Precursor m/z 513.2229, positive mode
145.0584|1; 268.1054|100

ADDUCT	[2M+Na]+
FORMULA	C13H15N3O2
INSTRUMENT	Bruker timsTOF Pro 2
COLLISION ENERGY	20 eV
CCS	227.6
